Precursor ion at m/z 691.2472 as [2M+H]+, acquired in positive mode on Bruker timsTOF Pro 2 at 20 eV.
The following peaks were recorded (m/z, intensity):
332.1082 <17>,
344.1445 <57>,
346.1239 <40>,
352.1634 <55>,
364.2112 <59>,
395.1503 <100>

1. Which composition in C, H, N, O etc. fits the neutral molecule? C16H18F3NO4
2. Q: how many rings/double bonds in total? 7
